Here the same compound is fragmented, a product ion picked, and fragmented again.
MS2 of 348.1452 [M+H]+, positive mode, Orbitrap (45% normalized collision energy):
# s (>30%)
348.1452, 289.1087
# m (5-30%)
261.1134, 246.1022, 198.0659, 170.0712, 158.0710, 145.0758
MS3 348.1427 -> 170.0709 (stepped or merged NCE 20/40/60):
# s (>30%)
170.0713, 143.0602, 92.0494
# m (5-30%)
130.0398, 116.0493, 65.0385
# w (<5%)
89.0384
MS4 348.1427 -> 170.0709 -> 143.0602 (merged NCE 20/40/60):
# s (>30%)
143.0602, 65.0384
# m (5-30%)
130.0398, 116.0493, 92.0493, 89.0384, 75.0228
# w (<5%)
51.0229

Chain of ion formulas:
C19H18N5O2+ -(C9H10N2O2)-> C10H8N3+ -(CHN)-> C9H7N2+
Suggest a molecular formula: C19H17N5O2. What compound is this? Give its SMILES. CNC(=O)c1cccc(N2CC(O)=C(c3nc4ccccc4[nH]3)C2=N)c1.
